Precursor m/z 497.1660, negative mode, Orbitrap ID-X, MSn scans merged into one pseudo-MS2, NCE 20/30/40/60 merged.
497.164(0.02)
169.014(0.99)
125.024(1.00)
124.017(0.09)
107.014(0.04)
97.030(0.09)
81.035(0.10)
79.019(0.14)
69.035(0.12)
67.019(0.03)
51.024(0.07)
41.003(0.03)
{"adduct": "[M-H]-", "neutral_mass": "498.1737", "formula": "C23H30O12", "diagnostic_ions": "169.014 = gallate", "class": "Saccharolipids", "smiles": "CC(C)(O)C1CC=C(C(=O)OCC2OC(Oc3c(O)cc(C(=O)O)cc3O)C(O)C(O)C2O)CC1"}
